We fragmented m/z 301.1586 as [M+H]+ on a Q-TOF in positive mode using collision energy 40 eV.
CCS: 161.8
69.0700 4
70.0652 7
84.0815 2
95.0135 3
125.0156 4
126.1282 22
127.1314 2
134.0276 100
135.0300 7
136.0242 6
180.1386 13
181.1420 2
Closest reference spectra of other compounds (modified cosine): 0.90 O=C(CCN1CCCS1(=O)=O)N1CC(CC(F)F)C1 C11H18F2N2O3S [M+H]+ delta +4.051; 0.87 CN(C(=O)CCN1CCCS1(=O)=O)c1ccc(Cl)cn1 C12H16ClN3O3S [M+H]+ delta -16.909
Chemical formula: C14H24N2O3S
Precursor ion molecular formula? C14H25N2O3S+
Which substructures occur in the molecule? amide; sulfonamide
Proposed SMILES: CC(C1CC1)N(C(=O)CCN1CCCS1(=O)=O)C1CC1
